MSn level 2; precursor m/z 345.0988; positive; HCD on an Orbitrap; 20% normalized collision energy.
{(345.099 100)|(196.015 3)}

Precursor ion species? [M+NH4]+. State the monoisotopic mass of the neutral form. 327.0662. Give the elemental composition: C18H14ClNO3.
